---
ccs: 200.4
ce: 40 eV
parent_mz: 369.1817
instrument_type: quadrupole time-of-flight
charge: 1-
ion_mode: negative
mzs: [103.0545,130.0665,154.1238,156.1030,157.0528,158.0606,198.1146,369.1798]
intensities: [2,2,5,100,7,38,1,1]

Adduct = [M-H]-
Formula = C21H26N2O4
Smiles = O=C(O)CCC1CCCN(C(=O)CCCc2ncc(-c3ccccc3)o2)C1
